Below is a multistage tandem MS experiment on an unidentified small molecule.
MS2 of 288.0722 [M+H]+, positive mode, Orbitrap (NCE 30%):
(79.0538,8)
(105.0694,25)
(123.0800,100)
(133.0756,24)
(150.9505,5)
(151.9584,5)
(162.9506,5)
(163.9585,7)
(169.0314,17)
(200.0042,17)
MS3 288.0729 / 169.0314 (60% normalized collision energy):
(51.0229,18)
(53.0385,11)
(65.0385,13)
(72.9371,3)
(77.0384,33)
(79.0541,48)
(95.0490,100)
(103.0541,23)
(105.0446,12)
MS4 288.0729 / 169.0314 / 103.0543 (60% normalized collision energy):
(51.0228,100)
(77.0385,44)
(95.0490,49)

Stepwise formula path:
C12H18NO3S2+, minus C4H9NOS gives C8H9O2S+, minus H2O2S gives C8H7+
1. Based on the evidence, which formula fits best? C12H17NO3S2
2. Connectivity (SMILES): CCc1cccc(S(=O)(=O)N=S2(=O)CCCC2)c1
